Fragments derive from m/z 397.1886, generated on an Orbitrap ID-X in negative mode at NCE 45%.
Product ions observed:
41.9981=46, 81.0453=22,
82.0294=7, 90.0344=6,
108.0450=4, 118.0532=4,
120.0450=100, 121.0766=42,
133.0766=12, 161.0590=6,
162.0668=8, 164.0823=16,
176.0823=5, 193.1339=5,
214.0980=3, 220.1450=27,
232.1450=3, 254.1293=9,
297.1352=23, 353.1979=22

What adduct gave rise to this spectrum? [M-H]-
Give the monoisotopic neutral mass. 398.1954
Precursor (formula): C21H25N4O4-
Determine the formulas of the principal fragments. 297.1352 C16H17N4O2-; 220.1450 C12H18N3O-; 121.0766 C7H9N2-; 120.0450 C7H6NO-; 41.9981 CNO-
Annotate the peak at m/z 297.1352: C16H17N4O2-
Lost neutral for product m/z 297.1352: C5H8O2
Hallmark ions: 41.9981 = cyanate
Assigned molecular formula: C21H26N4O4
Calc. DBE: 11
Groups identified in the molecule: carboxylic acid; amide; lactam; benzene ring; pyrazole
Report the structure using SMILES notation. CC(C)(C)N1C(=O)CC(CNC(=O)c2cccc(C(=O)O)c2)C1c1cnn(C)c1
